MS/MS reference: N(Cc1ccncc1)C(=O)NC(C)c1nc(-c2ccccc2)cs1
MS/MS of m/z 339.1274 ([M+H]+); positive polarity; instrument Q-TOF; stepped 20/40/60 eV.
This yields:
MZ=91.0548; relInt=15 / MZ=93.0578; relInt=3 / MZ=107.0608; relInt=4 / MZ=109.0765; relInt=3 / MZ=134.0188; relInt=5 / MZ=135.0265; relInt=13 / MZ=135.0557; relInt=9 / MZ=188.0533; relInt=100 / MZ=205.0797; relInt=11 / MZ=231.0592; relInt=7 / MZ=339.1276; relInt=3.
